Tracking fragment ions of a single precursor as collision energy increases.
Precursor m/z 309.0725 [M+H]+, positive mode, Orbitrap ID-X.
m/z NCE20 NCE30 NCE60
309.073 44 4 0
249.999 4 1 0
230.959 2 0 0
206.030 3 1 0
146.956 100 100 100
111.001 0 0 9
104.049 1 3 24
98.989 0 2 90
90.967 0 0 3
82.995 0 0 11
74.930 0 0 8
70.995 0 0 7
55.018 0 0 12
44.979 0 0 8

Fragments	146.956 C4H3O2S2+; 104.049 C7H6N+; 82.995 C4H3S+
Formula	C14H16N2O2S2
Smiles	CCCN=C(NS(=O)(=O)c1cccs1)c1ccccc1
Name	N-[phenyl(propylamino)methylene]-2-thiophenesulfonamide
